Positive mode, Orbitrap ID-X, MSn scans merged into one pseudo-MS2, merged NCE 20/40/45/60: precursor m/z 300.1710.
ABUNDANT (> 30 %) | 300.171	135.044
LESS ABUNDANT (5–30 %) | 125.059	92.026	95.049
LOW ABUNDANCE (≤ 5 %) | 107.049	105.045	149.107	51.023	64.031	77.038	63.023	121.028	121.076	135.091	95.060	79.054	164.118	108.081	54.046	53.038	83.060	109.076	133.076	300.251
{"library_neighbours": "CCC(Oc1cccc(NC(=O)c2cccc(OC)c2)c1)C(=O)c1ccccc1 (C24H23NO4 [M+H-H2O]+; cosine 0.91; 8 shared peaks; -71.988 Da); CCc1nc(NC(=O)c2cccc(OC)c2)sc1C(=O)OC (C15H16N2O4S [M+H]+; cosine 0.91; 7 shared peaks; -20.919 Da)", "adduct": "[M+H]+", "formula": "C17H21N3O2", "fragments": "135.044 C8H7O2+; 107.049 C7H7O+; 95.049 C6H7O+; 92.026 C6H4O+", "smiles": "COc1cccc(C(=O)N2CCCC(c3cncn3C)C2)c1"}
